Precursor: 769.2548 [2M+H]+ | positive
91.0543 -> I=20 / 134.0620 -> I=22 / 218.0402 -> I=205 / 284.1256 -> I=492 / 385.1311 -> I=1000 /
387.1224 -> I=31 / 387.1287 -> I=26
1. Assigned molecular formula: C17H19F3N4OS
2. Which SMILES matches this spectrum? O=C(NC1CCCC(C(F)(F)F)C1)c1ccc(CSc2nnc[nH]2)cc1
3. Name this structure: 4-[(4H-1,2,4-triazol-3-ylsulfanyl)methyl]-N-[3-(trifluoromethyl)cyclohexyl]benzamide
4. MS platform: Bruker timsTOF Pro 2
5. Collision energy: 20/40/60 eV combined
6. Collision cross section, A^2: 263.2
